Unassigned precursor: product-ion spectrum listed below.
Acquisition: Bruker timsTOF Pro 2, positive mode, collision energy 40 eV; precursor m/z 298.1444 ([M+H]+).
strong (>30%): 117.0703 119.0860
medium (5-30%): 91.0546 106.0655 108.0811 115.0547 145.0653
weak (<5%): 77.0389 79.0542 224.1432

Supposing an [M+H]+ ion, M works out to 298.1444 - 1.0073 = 297.1371 Da.
25 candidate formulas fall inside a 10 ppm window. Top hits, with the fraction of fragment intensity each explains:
C11H19N7OS -0.2 ppm, 99%
C15H20FNO4 -1.7 ppm, 100%
C18H19NO3 +2.1 ppm, 99%
C13H20ClN5O +5.0 ppm, 99%
Parsimony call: C18H19NO3 (+2.1 ppm, RDBE 10) beats C15H20FNO4, which covers the fragments equally but needs more heteroatom kinds.
Diagnostic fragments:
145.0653 C10H9O+, loss of C8H11NO2
119.0860 C9H11+, loss of C9H9NO3
117.0703 C9H9+, loss of C9H11NO3
115.0547 C9H7+, loss of C9H13NO3
108.0811 C7H10N+, loss of C11H10O3
106.0655 C7H8N+, loss of C11H12O3
91.0546 C7H7+, loss of C11H13NO3; benzyl/tropylium
With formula C18H19NO3, the structure that explains the spectrum is Cc1ccc(C)c(CC(=O)Nc2cccc(CC(=O)O)c2)c1.
